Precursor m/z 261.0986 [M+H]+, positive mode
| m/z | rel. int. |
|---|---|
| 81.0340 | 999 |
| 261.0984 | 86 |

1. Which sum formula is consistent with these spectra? C12H12N4O3
2. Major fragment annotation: 81.0340 C5H5O+
3. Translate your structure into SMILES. Cn1c(NCc2ccoc2)c(C#N)c(=O)n(C)c1=O
4. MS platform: Bruker timsTOF Pro 2
5. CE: 20/40/60 eV combined
6. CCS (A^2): 158.4
